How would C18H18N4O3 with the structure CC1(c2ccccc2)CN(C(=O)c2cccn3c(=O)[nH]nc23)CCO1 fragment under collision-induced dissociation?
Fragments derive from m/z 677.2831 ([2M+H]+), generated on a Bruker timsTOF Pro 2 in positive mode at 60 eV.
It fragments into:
dominant: 205.073 [C9H9N4O2+] / 160.114 [C11H14N+] / 162.032 / 143.086 [C11H11+]. intermediate: 339.147 [C18H19N4O3+] / 177.117 [C9H13N4+] / 146.096 [C10H12N+] / 186.089 / 119.087 [C9H11+] / 252.116 / 78.034 [C5H4N+] / 277.111 [C16H13N4O+] / 180.043.
CCS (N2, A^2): 239.7
